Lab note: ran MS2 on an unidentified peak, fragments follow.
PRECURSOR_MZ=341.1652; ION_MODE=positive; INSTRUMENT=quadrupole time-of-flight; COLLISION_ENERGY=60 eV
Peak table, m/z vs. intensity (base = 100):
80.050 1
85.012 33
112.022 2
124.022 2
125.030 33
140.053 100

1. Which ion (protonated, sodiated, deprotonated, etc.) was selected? [M+H]+
2. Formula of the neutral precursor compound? C15H24N4O3S
3. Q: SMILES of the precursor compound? C(=O)(OC)N1CCC(NC(=O)NC(C)c2csc(CC)n2)CC1
4. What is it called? methyl 4-({[1-(2-ethyl-1,3-thiazol-4-yl)ethyl]carbamoyl}amino)piperidine-1-carboxylate
